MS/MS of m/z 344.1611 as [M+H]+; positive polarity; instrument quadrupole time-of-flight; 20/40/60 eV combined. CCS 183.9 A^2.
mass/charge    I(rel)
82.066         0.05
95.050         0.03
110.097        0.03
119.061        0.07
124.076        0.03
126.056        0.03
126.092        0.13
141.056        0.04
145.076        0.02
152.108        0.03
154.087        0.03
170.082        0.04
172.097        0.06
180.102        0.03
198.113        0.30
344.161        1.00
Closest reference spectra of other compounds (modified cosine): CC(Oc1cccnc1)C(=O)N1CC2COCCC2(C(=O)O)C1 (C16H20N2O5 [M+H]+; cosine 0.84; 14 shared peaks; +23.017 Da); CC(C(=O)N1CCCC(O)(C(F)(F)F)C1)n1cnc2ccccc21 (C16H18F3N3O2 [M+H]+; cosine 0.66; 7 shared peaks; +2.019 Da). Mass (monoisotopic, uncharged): 343.1532. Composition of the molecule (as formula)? C18H21N3O4. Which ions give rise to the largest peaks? 198.113 C10H16NO3+; 172.097 C8H14NO3+; 126.092 C7H12NO+; 119.061 C7H7N2+; 82.066 C5H8N+. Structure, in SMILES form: C12(C(=O)O)CCOCC1CN(C(=O)C(C)n1cnc3ccccc31)C2. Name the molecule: (3aS,7aS)-2-[2-(1H-1,3-benzodiazol-1-yl)propanoyl]-octahydropyrano[3,4-c]pyrrole-7a-carboxylic acid.
